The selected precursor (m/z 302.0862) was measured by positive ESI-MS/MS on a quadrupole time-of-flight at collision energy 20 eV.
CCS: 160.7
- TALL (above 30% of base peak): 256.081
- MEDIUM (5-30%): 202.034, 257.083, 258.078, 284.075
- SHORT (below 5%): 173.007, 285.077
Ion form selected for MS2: [M+H]+. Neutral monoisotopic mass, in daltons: 301.0784. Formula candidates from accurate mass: C13H16FNO4S (+1.7 ppm), C15H18Cl2FN (-3.7 ppm), C8H12ClN9O2 (-4.4 ppm), C10H15ClF3N3O2 (-5.2 ppm), C11H13F2N5OS (-6.5 ppm); 43 CHNOPSFCl formulas within 10 ppm. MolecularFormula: C13H16FNO4S. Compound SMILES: Cc1cc(F)cc(S(=O)(=O)N2CCCC(C(=O)O)C2)c1.
